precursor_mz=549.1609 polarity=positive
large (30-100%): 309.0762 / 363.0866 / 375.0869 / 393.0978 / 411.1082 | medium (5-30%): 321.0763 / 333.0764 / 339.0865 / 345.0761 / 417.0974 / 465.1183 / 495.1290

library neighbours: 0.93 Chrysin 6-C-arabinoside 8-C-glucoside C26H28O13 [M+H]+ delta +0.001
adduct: [M+H]+
candidate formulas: C26H28O13 (+1.2 ppm), C16H35ClFN2O13P (-2.4 ppm), C16H25F4N8O7P (+3.0 ppm), C20H36Cl2FN4O4PS (-3.6 ppm); 329 CHNOPSFCl formulas within 5 ppm
formula: C26H28O13
fragments: 411.1082 C22H19O8+, 393.0978 C22H17O7+, 363.0866 C21H15O6+
class: Phenylpropanoids and polyketides > Flavonoids > Flavonoid glycosides
smiles: O=c1cc(-c2ccccc2)oc2c(C3OCC(O)C(O)C3O)c(O)c(C3OC(CO)C(O)C(O)C3O)c(O)c12
name: Chrysin 6-C-glucoside 8-C-arabinoside
instrument: Orbitrap ID-X
collision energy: 30% (normalized)
